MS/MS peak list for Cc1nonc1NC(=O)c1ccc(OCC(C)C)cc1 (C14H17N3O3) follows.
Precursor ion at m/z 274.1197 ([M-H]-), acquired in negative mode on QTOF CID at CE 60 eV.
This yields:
30-100%: m/z 92.0263; 117.0213 [C7H3NO-]
5-30%: m/z 89.0264
0-5%: m/z 104.0263; 120.0204; 160.0266
